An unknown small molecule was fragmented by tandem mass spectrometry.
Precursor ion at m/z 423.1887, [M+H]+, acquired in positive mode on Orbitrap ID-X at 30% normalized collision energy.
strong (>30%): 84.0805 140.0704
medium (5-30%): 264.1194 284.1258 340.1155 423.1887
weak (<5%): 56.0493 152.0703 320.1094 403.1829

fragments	284.1258 C15H17F3NO+; 140.0704 C7H10NO2+; 84.0805 C5H10N+
diagnostic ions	84.0805 = tetrahydropyridinium (piperidine type)
formula	C22H25F3N2O3
groups	amide; benzene ring; pyridine; piperidine; trifluoromethyl
smiles	Cc1cc(OC2CCN(C(=O)CCc3ccc(C(F)(F)F)cc3)CC2)cc(=O)n1C
